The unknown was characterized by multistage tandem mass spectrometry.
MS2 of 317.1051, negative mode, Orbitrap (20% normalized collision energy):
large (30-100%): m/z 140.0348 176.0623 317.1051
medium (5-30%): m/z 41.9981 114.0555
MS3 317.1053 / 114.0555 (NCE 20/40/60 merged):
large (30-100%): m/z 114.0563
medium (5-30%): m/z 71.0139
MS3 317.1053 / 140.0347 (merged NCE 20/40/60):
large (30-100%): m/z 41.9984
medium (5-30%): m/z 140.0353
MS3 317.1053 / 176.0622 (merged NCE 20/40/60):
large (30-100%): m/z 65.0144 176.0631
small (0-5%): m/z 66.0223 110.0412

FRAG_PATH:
C15H14FN4O3-, minus C10H6FN3O gives C5H8NO2-
C15H14FN4O3-, minus C9H8FN3 gives C6H6NO3-
C15H14FN4O3-, minus C6H7NO3 gives C9H7FN3-
ADDUCT	[M-H]-
FORMULA	C15H15FN4O3
SMILES	O=C(Nc1ccnn1-c1ccc(F)cc1)NC1CC(C(=O)O)C1
